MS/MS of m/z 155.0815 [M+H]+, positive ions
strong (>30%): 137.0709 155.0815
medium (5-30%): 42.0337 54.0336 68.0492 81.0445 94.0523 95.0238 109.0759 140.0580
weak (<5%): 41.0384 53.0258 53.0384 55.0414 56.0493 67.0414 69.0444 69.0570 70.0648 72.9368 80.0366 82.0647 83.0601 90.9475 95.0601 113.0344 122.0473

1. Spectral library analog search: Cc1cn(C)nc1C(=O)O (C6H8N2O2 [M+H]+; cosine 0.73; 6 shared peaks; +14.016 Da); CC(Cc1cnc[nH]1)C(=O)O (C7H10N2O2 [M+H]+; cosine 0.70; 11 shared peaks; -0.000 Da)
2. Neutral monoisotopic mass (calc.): 154.0742
3. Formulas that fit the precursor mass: C7H10N2O2 (0.0 ppm)
4. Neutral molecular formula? C7H10N2O2
5. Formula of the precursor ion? C7H11N2O2+
6. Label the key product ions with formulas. 140.0580 C6H8N2O2+; 137.0709 C7H9N2O+; 122.0473 C6H6N2O+; 113.0344 C4H5N2O2+; 109.0759 C6H9N2+; 95.0238 C4H3N2O+; 94.0523 C5H6N2+; 81.0445 C4H5N2+
7. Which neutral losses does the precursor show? CH3 (a methyl radical) to 140.0580, H2O (water) to 137.0709, CH2O2 (formic acid (or H2O + CO)) to 109.0759
8. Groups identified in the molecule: carboxylic acid; pyrazole
9. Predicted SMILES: CCc1cc(C(=O)O)nn1C
10. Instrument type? Orbitrap ID-X
11. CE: NCE 45
